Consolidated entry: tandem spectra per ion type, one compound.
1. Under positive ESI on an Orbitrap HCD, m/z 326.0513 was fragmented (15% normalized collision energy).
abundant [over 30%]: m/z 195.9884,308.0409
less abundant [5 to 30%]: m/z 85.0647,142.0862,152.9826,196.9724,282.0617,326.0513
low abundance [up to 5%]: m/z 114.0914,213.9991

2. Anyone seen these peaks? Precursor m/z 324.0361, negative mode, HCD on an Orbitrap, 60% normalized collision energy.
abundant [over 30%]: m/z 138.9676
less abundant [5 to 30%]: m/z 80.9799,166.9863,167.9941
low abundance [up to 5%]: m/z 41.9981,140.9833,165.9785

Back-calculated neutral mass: 325.0440 from 326.0513 as [M+H]+; 325.0434 from 324.0361 as [M-H]-.
{"formula": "C14H15NO4S2", "fragments": "from the [M-H]- precursor, 167.9941 C7H6NS2-, 166.9863 C7H5NS2-, 140.9833 C6H5S2-, 138.9676 C6H3S2-", "smiles": "O=C(O)c1sc2ccsc2c1CNC(=O)C1CCCCO1"}
